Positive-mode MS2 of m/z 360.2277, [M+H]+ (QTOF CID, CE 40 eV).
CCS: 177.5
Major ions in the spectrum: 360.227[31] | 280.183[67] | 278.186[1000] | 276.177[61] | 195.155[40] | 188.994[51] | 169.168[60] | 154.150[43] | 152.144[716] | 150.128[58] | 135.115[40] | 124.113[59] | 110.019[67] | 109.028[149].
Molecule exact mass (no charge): 359.2209. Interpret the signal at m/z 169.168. C10H21N2+. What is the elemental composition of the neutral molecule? C20H29N3O3. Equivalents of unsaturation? 8. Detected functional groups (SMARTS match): amide, piperidine. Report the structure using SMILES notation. CC1CC1C(=O)N1CCC2(CCCC2CNC(=O)Cc2ccon2)CC1.
